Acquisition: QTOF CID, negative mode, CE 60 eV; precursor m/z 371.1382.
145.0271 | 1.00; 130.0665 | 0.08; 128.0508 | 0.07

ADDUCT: [M-H]-
FORMULA: C21H19F3N2O
SMILES: c1(C(F)(F)F)cccc(C2(NC(=O)Cc3c[nH]c4ccccc34)CCC2)c1
